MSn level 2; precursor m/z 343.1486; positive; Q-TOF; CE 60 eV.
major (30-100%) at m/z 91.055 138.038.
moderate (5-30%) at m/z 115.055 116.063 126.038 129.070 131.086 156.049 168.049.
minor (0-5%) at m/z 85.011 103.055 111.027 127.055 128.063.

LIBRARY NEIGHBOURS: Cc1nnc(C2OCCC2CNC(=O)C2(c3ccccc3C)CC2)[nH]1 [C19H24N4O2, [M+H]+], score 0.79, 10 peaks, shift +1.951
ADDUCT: [M+H]+
FORMULA: C19H22N2O2S
FRAGMENTS: 168.049 C8H10NOS+, 156.049 C7H10NOS+, 138.038 C7H8NS+, 131.086 C10H11+, 129.070 C10H9+, 126.038 C6H8NS+, 116.063 C9H8+, 91.055 C7H7+
SMILES: C=CCC(C(=O)NCCc1nc2c(s1)COCC2)c1ccccc1
